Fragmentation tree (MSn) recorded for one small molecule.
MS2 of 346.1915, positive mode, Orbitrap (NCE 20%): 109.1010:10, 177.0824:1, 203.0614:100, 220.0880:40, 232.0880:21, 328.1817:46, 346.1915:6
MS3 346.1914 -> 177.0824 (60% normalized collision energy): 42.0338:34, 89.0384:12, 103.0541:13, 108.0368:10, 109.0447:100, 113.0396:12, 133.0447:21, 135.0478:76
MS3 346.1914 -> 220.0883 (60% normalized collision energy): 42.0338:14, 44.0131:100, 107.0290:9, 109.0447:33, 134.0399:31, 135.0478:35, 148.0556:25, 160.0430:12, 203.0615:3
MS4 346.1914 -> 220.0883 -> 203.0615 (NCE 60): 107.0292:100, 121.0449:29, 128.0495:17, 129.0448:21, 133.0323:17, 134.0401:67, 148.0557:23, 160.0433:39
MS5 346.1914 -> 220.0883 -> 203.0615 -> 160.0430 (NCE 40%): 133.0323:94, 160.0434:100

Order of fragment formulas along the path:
C19H25FN3O2+ -(C9H15NO2)-> C10H10FN2+
C19H25FN3O2+ -(C8H14O)-> C11H11FN3O+ -(H3N)-> C11H8FN2O+ -(C2H3O)-> C9H5FN2+
ADDUCT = [M+H]+
FORMULA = C19H24FN3O2
SMILES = Cn1cc(-c2ccc(F)c(C(=O)NCC3(C)CCCCC3O)c2)cn1
NAME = 2-fluoro-N-[(2-hydroxy-1-methylcyclohexyl)methyl]-5-(1-methyl-1H-pyrazol-4-yl)benzamide
